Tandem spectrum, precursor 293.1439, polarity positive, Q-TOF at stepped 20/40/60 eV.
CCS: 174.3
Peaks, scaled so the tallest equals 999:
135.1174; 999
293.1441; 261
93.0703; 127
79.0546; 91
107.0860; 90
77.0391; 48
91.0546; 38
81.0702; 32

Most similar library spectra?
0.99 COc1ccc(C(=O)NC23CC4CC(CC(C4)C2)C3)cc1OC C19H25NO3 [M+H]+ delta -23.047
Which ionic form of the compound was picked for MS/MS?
[M+H]+
Which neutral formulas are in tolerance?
C12H25N2O2PS (-2.8 ppm), C14H20N4OS (+2.9 ppm), C13H25ClN2OS (-3.4 ppm), C13H24O5S (+7.5 ppm); 24 CHNOPSFCl formulas within 10 ppm
Determine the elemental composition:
C14H20N4OS
functional_groups:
amide; thioether
Candidate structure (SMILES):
C1C2CC3CC1CC(NC(=O)CSc1nnc[nH]1)(C2)C3
